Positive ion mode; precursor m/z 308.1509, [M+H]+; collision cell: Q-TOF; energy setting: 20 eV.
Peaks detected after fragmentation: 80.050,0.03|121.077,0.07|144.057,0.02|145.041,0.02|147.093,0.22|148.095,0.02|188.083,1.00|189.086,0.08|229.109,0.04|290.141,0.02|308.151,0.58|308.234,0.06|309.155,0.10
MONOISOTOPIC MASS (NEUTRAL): 307.1433
Formula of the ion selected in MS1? C17H18N5O+
MS2 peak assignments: 229.109 C12H13N4O+; 188.083 C10H10N3O+; 147.093 C9H11N2+; 121.077 C7H9N2+
Mass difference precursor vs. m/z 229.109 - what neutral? C5H5N
Elemental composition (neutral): C17H17N5O
Deduced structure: Cc1nc(C(=O)N2CCNC(c3ccncc3)C2)ccc1C#N
Compound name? 2-methyl-6-[3-(pyridin-4-yl)piperazine-1-carbonyl]pyridine-3-carbonitrile
